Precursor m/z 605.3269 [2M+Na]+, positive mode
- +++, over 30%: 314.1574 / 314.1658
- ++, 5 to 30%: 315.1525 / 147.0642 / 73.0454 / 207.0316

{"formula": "C14H21N5O2", "fragments": "147.0642 C5H8N4Na+", "smiles": "c1nnc(CN(C)C(=O)C2CC(=O)N(C3CCCC3)C2)[nH]1", "instrument": "Bruker timsTOF Pro 2", "collision_energy": "60 eV", "ccs": "236.5"}
